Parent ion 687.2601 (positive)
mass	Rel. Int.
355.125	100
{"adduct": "[2M+Na]+", "neutral_mass": "332.1348", "formula": "C15H19F3N2O3", "instrument": "Bruker timsTOF Pro 2", "collision_energy": "20 eV", "ccs": "254.9"}
